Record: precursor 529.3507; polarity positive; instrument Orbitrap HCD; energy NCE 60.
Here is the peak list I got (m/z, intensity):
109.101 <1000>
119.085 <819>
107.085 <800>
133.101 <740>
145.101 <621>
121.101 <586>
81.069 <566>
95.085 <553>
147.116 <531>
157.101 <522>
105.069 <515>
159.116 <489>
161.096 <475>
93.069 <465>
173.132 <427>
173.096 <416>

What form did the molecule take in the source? [M+H]+
Possible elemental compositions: C33H49FO2S (-0.6 ppm), C25H53FN2O4S2 (+0.7 ppm), C32H48O6 (-3.2 ppm); 67 CHNOPSFCl formulas within 5 ppm
Anyone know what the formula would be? C32H48O6
Composition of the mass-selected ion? C32H49O6+
Interpreted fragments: 145.101 C11H13+, 133.101 C10H13+, 121.101 C9H13+, 119.085 C9H11+, 109.101 C8H13+, 107.085 C8H11+, 95.085 C7H11+, 81.069 C6H9+
Chemical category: Lipids and lipid-like molecules / Prenol lipids
Annotated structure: CC(=O)OC(CC(C)C1=C2CC(O)C3C4(C)CCC(=O)C(C)(C)C4CCC3(C)C2(C)CC1=O)C1OC1(C)C
Which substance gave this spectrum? Alisol C monoacetate
Family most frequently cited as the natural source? Alismataceae
